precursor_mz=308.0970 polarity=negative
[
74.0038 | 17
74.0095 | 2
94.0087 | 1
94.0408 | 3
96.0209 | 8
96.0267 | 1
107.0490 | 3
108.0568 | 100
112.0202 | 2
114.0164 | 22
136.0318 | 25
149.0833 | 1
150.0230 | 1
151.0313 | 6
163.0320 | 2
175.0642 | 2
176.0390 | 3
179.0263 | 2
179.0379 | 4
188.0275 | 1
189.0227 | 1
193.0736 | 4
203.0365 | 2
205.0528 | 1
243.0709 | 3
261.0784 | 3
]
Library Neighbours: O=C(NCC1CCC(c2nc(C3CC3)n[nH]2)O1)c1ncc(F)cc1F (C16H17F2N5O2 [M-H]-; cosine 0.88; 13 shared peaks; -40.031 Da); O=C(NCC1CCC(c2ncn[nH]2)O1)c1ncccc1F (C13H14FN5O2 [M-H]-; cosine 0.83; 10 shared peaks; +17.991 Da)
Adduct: [M-H]-
Neutral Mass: 309.1037
Formula: C13H13F2N5O2
Name: 3,5-difluoro-N-{[(2R,5S)-5-(1H-1,2,4-triazol-5-yl)oxolan-2-yl]methyl}pyridine-2-carboxamide
Smiles: C1(CNC(=O)c2ncc(F)cc2F)CCC(c2ncn[nH]2)O1
Instrument: Bruker timsTOF Pro 2
Collision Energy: 40 eV
Ccs: 163.2
